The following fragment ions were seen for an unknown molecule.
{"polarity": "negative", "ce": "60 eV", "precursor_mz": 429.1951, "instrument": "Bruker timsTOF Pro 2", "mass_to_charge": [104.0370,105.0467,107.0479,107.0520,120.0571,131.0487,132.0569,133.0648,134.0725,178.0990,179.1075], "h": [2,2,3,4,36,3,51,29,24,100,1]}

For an [M+HCOO]- ion, the uncharged species has mass 429.1951 - 44.9982 = 384.1969 Da.
Elemental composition C21H25FN4O2 (+1.9 ppm, RDBE 11), picked from 68 formulas within 10 ppm.
Major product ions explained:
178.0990 C9H12N3O-, loss of C13H14FNO3
134.0725 C7H8N3-, loss of C15H18FNO4
132.0569 C7H6N3-, loss of C15H20FNO4
120.0571 C6H6N3-, loss of C16H20FNO4
Matched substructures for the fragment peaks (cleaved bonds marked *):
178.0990 *Nc1ccc(N2CCOCC2)nc1
It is 3-[1-(4-fluorophenyl)cyclopentyl]-1-[6-(morpholin-4-yl)pyridin-3-yl]urea, C21H25FN4O2; SMILES string N1(c2ccc(NC(=O)NC3(c4ccc(F)cc4)CCCC3)cn2)CCOCC1.
